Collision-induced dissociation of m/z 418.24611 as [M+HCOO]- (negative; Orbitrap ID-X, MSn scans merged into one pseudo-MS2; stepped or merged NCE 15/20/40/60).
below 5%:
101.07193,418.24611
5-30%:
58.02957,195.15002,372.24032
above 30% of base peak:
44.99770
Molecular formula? C20H31N5O2. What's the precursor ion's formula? C21H32N5O4-. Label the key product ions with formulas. 372.24032 C20H30N5O2-, 195.15002 C11H19N2O-, 58.02957 C2H4NO-. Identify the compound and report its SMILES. CC(=O)N1CCN(C(=O)NCc2cnc3n2CCCC3)CC12CCCCC2.
